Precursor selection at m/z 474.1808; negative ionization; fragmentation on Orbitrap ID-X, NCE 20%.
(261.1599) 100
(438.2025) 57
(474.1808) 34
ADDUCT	[M+Cl]-
FORMULA	C24H29N3O5
FRAGMENTS	438.2025 C24H28N3O5-; 261.1599 C15H21N2O2-
NEUTRAL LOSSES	ClH (hydrogen chloride) to 438.2025
RDBE	12
SMILES	COc1cccc(CNC(=O)C2(C)CCCN(C(=O)Nc3ccc4c(c3)OCCO4)C2)c1
NAME	N1-(2,3-DIHYDRO-1,4-BENZODIOXIN-6-YL)-N3-[(3-METHOXYPHENYL)METHYL]-3-METHYLPIPERIDINE-1,3-DICARBOXAMIDE
